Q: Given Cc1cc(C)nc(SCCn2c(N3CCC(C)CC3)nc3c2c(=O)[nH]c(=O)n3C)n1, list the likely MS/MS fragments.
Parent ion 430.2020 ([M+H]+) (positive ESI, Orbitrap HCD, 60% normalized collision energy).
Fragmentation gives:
167.0636: 100 C8H11N2S+, 108.0806: 17, 262.1297: 15 C12H16N5O2+, 290.1610: 8 C14H20N5O2+, 220.0829: 7 C9H10N5O2+, 234.0985: 5 C10H12N5O2+, 125.0708: 3, 141.0479: 2 C6H9N2S+
